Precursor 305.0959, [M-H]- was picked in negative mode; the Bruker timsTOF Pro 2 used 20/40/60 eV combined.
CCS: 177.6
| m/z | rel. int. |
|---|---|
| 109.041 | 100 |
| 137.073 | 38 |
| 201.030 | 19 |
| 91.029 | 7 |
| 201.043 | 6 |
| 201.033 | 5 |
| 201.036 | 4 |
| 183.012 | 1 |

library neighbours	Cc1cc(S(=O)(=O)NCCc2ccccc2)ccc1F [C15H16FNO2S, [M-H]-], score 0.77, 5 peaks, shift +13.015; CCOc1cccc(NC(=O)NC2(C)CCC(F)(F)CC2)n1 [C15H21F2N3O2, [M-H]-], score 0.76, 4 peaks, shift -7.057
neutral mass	306.1038
formula	C15H18N2O3S
precursor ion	C15H17N2O3S-
smiles	O=C(NCCS(=O)(=O)CCc1ccccc1)c1ccc[nH]1
